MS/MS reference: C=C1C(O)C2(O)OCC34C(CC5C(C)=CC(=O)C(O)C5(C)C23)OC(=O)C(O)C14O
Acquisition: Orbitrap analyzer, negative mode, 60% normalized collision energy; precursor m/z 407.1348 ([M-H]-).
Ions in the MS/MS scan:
s (over 30%) | 44.998	121.066	125.024	135.045	137.060	149.061	163.040	283.096
